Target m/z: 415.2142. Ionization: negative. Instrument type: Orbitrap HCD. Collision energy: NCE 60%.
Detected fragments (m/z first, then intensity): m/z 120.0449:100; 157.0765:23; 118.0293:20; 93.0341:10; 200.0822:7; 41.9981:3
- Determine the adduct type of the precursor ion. [M-H]-
- What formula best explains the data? C25H28N4O2
- Which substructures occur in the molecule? amide; tertiary amine; benzene ring; piperidine; imidazole
- Inferred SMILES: Cc1[nH]c(-c2ccccc2)nc1C(=O)NC1CC2(CCN(C)CC2)Oc2ccccc21
